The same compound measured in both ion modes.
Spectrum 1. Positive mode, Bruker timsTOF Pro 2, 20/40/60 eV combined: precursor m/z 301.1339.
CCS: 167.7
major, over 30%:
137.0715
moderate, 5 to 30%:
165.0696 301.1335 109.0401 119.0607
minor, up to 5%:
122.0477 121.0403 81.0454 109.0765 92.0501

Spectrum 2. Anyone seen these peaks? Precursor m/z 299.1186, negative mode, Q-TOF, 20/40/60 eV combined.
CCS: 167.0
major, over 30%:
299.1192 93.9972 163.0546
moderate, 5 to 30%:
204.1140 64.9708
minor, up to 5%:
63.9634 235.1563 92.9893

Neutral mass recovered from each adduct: 300.1266 from 301.1339 as [M+H]+, 300.1259 from 299.1186 as [M-H]-.
{"formula": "C12H20N4O3S", "fragments": "from the [M-H]- precursor, 204.1140 C11H14N3O-, 163.0546 C5H11N2O2S-, 93.9972 CH4NO2S-, 64.9708 HO2S-, 63.9634 O2S-", "smiles": "CNS(=O)(=O)C1CCN(C(=O)c2cn[nH]c2C(C)C)C1", "name": "N-methyl-1-[5-(propan-2-yl)-1H-pyrazole-4-carbonyl]pyrrolidine-3-sulfonamide"}
